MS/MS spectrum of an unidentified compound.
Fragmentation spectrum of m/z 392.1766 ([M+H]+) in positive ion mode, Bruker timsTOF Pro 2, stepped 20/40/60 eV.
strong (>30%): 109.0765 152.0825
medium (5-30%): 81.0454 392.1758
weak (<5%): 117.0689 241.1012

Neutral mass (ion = [M+H]+): 392.1766 - 1.0073 = 391.1693 Da.
Of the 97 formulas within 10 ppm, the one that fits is C18H25N5O3S (+3.9 ppm, RDBE 9).
Can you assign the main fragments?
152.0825 C7H10N3O+, loss of C11H16N2O2S
109.0765 C6H9N2+, loss of C12H17N3O3S
81.0454 C4H5N2+, loss of C14H21N3O3S
Substructure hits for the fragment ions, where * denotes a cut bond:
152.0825 *C(=O)NCc1nccn1CC
109.0765 *Cc1nccn1CC
Conclusion: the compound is CCn1ccnc1CNC(=O)N1CCc2c(cccc2S(=O)(=O)N(C)C)C1, formula C18H25N5O3S.
Isomers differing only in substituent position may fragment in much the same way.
